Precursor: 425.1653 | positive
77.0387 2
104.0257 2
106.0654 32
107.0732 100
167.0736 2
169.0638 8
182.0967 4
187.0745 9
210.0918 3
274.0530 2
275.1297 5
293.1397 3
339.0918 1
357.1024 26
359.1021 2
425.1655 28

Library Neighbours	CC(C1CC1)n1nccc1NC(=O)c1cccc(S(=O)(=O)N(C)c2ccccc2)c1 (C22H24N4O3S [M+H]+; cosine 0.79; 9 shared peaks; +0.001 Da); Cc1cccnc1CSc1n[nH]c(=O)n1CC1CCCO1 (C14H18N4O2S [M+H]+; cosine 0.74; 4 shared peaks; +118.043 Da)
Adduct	[M+H]+
Formula	C22H24N4O3S
Fragments	357.1024 C17H17N4O3S+; 107.0732 C7H9N+; 106.0654 C7H8N+
Groups	amide; aniline nitrogen; sulfonamide; benzene ring; pyrazole
Smiles	CN(c1ccccc1)S(=O)(=O)c1cccc(C(=O)Nc2ccnn2C2CCCC2)c1
Instrument	Bruker timsTOF Pro 2
Collision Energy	20/40/60 eV combined
Ccs	198.0
